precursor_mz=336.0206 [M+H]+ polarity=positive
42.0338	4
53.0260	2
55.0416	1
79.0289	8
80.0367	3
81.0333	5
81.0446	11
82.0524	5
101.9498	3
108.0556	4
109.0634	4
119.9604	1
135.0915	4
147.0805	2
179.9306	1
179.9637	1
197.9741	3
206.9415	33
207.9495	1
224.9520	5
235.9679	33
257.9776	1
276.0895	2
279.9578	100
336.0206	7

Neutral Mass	335.0131
Formula	C10H14IN3O2
Precursor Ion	C10H15IN3O2+
Fragments	279.9578 C6H7IN3O2+, 235.9679 C5H7IN3+, 206.9415 C4H4IN2+, 81.0446 C4H5N2+, 79.0289 C4H3N2+
Rdbe	5
Smiles	CC(C)(C)OC(=O)N1Cc2[nH]nc(I)c2C1
Instrument	Orbitrap ID-X
Collision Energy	NCE 20/30/60 merged
